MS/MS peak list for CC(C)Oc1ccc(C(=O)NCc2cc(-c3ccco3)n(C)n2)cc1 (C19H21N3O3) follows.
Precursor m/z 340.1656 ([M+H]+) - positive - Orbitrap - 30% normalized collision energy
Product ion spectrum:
- abundant (above 30% of base peak): 121.0281; 161.0709; 163.0753
